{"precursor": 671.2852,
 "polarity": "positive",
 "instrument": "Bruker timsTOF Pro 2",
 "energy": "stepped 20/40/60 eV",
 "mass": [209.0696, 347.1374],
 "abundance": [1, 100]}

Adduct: [2M+Na]+
Formula: C19H20N2O3
Fragments: 347.1374 C19H20N2NaO3+
Rdbe: 11
Smiles: COC(C(=O)NC1CCN(c2ccccc2)C1=O)c1ccccc1
